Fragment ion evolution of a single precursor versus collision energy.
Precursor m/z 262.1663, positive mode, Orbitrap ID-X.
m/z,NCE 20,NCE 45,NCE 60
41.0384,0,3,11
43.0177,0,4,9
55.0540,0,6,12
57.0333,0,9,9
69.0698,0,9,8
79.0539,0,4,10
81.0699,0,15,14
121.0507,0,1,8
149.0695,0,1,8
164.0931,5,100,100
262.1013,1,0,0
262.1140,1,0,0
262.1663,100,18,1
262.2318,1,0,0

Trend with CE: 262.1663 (C13H20N5O+) dominant early, 164.0931 (C7H10N5+) dominant late.
In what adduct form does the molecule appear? [M+H]+
Main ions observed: 164.0931 C7H10N5+; 81.0699 C6H9+; 79.0539 C6H7+; 55.0540 C4H7+; 41.0384 C3H5+
Which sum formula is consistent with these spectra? C13H19N5O
Annotated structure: C1(Cn2cnc3c(N(C)C)ncnc32)CCCOC1
